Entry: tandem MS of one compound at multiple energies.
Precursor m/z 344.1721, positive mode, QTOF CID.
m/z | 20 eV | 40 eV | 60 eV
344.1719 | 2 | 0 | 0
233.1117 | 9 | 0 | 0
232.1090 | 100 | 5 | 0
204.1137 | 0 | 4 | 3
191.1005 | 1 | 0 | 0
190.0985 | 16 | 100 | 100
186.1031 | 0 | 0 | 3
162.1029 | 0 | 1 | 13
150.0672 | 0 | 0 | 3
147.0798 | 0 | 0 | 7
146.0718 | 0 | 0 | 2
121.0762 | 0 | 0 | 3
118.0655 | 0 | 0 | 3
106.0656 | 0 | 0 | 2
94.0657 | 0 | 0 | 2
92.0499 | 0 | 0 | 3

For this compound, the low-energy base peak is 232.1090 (C12H14N3O2+) and the high-energy base peak is 190.0985 (C10H12N3O+).
{"adduct": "[M+H]+", "fragments": "232.1090 C12H14N3O2+, 190.0985 C10H12N3O+, 162.1029 C9H12N3+", "formula": "C17H21N5O3", "name": "N-[(5-methyl-1,2-oxazol-3-yl)methyl]-3-{1,3,4-trimethyl-6-oxo-1H,6H,7H-pyrazolo[3,4-b]pyridin-5-yl}propanamide", "smiles": "Cc1cc(CNC(=O)CCc2c(C)c3c(C)nn(C)c3[nH]c2=O)no1"}
